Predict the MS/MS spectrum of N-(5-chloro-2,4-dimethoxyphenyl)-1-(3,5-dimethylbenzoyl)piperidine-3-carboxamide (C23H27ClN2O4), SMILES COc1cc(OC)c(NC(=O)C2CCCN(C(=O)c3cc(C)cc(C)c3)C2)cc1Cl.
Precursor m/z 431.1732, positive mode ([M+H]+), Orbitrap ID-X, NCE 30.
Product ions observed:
{"ms2": [[133.0646, 100], [216.1384, 12], [244.1332, 55], [245.1289, 3]]}
